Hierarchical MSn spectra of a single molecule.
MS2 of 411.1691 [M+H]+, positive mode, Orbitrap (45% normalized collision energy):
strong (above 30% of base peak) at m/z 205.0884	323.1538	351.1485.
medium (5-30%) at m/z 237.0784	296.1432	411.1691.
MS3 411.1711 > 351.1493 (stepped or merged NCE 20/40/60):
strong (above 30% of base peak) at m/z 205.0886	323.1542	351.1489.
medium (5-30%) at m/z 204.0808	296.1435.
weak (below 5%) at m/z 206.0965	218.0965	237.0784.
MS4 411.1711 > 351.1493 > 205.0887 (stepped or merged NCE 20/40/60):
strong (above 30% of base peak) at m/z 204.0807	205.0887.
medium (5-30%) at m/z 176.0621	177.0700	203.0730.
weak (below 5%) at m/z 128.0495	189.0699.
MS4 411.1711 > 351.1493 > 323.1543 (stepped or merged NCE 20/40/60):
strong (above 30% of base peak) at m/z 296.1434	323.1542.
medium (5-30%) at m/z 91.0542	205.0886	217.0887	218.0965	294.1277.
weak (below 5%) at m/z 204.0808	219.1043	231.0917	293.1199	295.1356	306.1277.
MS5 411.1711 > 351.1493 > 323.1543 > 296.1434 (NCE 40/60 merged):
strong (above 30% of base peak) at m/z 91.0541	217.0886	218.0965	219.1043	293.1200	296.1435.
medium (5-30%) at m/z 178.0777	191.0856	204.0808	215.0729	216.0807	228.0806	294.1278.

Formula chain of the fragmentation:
C26H23N2O3+ -(C2H4O2)-> C24H19N2O+ -(C9H8NO)-> C15H11N+
C26H23N2O3+ -(C2H4O2)-> C24H19N2O+ -(CO)-> C23H19N2+ -(CHN)-> C22H18N+
What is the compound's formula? C26H22N2O3. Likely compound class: Organic acids and derivatives > Carboxylic acids and derivatives > Amino acids, peptides, and analogues. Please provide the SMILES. c1ccccc1CC(NC(=O)c1cc(-c2ccccc2)nc2ccccc12)C(=O)OC.
